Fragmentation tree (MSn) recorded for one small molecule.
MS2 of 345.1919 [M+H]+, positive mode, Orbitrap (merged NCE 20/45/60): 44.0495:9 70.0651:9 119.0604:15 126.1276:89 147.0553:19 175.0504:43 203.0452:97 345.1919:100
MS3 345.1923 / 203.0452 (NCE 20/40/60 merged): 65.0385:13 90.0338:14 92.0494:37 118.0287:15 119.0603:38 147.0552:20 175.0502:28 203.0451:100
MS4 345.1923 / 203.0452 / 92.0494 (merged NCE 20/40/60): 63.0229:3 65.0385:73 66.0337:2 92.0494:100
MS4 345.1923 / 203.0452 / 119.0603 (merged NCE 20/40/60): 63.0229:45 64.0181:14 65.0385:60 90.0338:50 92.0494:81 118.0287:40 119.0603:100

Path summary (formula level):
C18H25N4O3+, minus C8H18N2 gives C10H7N2O3+, minus C4HNO3 gives C6H6N+
C18H25N4O3+, minus C8H18N2 gives C10H7N2O3+, minus C3O3 gives C7H7N2+
FORMULA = C18H24N4O3
NAME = N-[2-(1-methylpiperidin-4-yl)ethyl]-2,5-dioxo-2,3,4,5-tetrahydro-1H-1,4-benzodiazepine-8-carboxamide
SMILES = CN1CCC(CCNC(=O)c2ccc3c(c2)NC(=O)CNC3=O)CC1
